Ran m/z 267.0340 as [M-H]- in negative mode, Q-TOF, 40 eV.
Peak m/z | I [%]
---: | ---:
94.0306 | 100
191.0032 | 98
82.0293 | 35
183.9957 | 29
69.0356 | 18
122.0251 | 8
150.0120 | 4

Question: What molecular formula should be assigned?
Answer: C12H10ClFN2O2
Question: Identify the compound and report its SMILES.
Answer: Cc1cc(CC(=O)Nc2ccc(Cl)cc2F)no1
Question: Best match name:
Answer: N-(4-chloro-2-fluorophenyl)-2-(5-methyl-1,2-oxazol-3-yl)acetamide
